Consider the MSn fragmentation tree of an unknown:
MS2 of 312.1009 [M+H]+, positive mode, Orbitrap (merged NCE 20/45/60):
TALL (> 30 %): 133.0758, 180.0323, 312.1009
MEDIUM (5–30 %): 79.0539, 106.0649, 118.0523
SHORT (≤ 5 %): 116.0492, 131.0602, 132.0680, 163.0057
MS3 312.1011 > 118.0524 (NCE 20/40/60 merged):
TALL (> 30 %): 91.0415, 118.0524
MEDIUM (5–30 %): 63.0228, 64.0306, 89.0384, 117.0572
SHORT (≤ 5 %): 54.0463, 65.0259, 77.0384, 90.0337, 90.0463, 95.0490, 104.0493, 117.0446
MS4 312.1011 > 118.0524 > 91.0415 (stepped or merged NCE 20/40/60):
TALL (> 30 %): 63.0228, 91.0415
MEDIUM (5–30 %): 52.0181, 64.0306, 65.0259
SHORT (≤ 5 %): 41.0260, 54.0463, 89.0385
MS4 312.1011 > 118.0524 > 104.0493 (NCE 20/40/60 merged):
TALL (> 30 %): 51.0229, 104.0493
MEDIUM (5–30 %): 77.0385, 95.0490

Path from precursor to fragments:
C16H15ClN5+ -(C9H9ClN3)-> C7H6N2+ -(CHN)-> C6H5N+
C16H15ClN5+ -(C9H9ClN3)-> C7H6N2+ -(N)-> C7H6N+
FORMULA	C16H14ClN5
SMILES	Clc1ccc2ncnc(N3C4CCC3c3cn[nH]c3C4)c2c1
